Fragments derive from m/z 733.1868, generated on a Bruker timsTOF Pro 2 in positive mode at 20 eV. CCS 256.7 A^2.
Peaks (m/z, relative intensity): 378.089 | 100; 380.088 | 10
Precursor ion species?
[2M+Na]+
What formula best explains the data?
C18H17N3O3S
Report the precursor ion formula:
C36H34N6NaO6S2+
